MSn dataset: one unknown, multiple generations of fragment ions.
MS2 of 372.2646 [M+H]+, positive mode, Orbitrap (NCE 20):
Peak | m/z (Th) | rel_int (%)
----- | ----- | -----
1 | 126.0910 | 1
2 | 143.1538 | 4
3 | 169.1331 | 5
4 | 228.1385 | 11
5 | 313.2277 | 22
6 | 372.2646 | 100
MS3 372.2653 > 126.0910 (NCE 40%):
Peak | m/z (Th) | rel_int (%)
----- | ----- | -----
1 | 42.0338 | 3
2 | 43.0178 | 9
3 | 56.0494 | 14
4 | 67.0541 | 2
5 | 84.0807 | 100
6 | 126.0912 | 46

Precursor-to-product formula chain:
C22H34N3O2+ -(C15H22N2O)-> C7H12NO+
Which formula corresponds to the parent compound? C22H33N3O2
Elucidated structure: CC(=O)NC(CC(=O)N1CCCC1CN1CCCCC1)c1ccc(C)cc1
